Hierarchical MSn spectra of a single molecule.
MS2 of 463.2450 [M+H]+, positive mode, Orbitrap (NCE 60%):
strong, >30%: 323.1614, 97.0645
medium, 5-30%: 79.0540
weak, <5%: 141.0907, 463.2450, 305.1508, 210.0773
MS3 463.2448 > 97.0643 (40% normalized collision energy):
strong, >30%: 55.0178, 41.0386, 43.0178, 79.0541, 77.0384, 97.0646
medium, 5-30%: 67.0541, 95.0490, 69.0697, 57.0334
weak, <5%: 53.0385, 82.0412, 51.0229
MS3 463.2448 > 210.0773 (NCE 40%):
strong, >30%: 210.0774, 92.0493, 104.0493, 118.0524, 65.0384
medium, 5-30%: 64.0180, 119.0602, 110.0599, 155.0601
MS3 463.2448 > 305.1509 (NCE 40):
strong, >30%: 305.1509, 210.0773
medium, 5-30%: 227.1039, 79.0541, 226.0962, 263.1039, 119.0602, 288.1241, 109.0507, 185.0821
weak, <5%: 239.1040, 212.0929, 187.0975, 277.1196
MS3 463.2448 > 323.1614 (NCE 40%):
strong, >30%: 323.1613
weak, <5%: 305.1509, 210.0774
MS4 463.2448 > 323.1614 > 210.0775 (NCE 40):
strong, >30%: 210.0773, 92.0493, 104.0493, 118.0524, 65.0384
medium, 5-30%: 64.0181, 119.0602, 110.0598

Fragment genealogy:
C25H31N6O3+ -(C19H22N6O2)-> C6H9O+
C25H31N6O3+ -(C14H23NO3)-> C11H8N5+
C25H31N6O3+ -(C8H14O3)-> C17H17N6+
C25H31N6O3+ -(C8H12O2)-> C17H19N6O+ -(C6H11NO)-> C11H8N5+
{"formula": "C25H30N6O3", "smiles": "Nc1ccc(-c2nc(N3CC4CCC(C3)O4)c3cnn(C4CCC5(CC4)OCCO5)c3n2)cc1"}
